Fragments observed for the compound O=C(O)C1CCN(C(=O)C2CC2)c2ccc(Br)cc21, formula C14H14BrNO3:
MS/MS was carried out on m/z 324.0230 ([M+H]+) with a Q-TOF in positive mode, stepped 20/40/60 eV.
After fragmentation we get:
69.034: 21%; 130.066: 28%; 131.073: 17%; 209.992: 100%; 255.997: 14%; 278.018: 6%; 324.024: 14%.
CCS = 162.6
